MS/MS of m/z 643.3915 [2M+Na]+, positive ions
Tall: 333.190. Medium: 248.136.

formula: C15H26N4O3
fragments: 333.190 C15H26N4NaO3+
instrument: Bruker timsTOF Pro 2
collision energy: 40 eV
ccs: 257.2
